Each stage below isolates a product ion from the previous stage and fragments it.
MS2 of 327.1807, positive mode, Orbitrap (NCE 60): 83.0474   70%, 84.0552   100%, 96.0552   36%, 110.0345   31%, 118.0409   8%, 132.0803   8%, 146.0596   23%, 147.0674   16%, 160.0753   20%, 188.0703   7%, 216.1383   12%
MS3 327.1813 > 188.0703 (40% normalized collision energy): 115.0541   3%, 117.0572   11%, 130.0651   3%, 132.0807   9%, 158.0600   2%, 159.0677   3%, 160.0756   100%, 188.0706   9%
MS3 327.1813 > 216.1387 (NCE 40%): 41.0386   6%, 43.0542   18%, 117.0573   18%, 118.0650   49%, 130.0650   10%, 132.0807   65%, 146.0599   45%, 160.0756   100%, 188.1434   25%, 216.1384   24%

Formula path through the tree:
C18H23N4O2+ -(C7H13N3)-> C11H10NO2+
C18H23N4O2+ -(C4H5N3O)-> C14H18NO+
Question: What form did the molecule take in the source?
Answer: [M+H]+
Question: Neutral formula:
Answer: C18H22N4O2
Question: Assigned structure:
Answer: CC(C)CCn1ccc2c(OCC(=O)Nc3ncc[nH]3)cccc21
